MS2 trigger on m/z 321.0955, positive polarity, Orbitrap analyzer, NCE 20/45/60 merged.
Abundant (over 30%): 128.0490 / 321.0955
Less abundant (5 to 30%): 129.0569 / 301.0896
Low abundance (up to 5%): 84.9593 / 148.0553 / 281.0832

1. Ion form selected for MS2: [M+H]+
2. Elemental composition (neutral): C15H11F3N4O
3. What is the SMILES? Cn1cc(NC(=O)c2ccc3ncccc3c2)c(C(F)(F)F)n1
